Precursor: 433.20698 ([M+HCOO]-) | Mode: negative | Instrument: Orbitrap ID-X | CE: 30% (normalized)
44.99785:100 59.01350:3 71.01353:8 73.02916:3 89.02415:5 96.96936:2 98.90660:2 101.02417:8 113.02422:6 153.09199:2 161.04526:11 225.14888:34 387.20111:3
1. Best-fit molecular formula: C19H32O8
2. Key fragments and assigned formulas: 225.14888 C13H21O3-, 161.04526 C6H9O5-, 101.02417 C4H5O3-, 71.01353 C3H3O2-, 44.99785 CHO2-
3. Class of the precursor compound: Lipids and lipid-like molecules > Fatty Acyls > Fatty acyl glycosides
4. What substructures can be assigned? ketone, alcohol, glycoside
5. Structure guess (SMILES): CC(C=CC1(O)C(C)CC(=O)CC1(C)C)OC1OC(CO)C(O)C(O)C1O
6. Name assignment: Dihydroroseoside
